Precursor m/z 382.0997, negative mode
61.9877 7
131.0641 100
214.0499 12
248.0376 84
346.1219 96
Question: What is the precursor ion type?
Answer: [M+Cl]-
Question: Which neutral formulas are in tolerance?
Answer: C17H21N3O3S (-0.2 ppm), C25H17NO (-2.1 ppm), C12H24F3N3OS2 (-2.9 ppm), C17H19ClFN5 (-2.9 ppm), C14H22FN3O4S (-3.5 ppm); 38 CHNOPSFCl formulas within 5 ppm
Question: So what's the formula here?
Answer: C17H21N3O3S
Question: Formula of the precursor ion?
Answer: C17H21ClN3O3S-
Question: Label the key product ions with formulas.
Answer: 346.1219 C17H20N3O3S-, 248.0376 C12H10NO3S-
Question: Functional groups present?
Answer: amide, lactam, ketone, thioether, benzene ring
Question: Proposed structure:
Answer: C(C)(=O)c1ccc(NC(=O)CC2SC(=NCC)N(CC)C2=O)cc1
Question: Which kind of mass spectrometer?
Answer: Orbitrap ID-X
Question: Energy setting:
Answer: 20% (normalized)
